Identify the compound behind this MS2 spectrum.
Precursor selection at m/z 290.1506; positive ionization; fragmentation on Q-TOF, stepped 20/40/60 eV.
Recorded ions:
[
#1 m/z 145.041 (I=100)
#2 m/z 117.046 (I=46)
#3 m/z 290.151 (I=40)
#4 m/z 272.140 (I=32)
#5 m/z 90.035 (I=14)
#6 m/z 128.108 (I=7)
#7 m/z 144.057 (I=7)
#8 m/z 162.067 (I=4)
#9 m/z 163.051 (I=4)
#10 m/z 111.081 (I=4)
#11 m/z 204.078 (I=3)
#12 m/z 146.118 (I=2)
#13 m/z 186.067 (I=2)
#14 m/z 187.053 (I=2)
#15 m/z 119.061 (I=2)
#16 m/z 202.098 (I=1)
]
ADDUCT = [M+H]+
FORMULA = C15H19N3O3
GROUPS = amide; alcohol; pyridine
SMILES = O=C(NC(CO)CC1CCCO1)c1cc2cccnc2[nH]1
